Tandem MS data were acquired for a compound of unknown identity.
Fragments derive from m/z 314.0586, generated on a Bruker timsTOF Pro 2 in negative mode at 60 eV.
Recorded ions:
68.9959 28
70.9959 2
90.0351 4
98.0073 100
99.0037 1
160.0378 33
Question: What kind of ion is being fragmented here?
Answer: [M-H]-
Question: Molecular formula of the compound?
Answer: C13H12F3N3OS
Question: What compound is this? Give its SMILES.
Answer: Cc1csc(CNC(=O)c2ccc(C(F)(F)F)nc2C)n1
